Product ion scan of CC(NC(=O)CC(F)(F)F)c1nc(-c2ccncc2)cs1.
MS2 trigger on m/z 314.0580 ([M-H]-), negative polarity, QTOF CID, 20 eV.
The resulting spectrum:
134.0069, 5.6
161.0180, 100.0 = C8H5N2S-
230.0397, 82.9 = C11H8N3OS-
254.0390, 10.5 = C13H8N3OS-
274.0453, 11.6 = C13H9FN3OS-
294.0519, 28.5 = C13H10F2N3OS-
314.0583, 30.2 = C13H11F3N3OS-
Ion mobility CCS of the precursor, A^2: 169.1
